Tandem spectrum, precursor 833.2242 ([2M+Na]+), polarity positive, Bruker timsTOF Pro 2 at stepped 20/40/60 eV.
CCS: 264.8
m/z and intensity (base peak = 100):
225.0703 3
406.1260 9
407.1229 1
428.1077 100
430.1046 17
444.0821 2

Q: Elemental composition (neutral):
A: C19H23N3O3S2
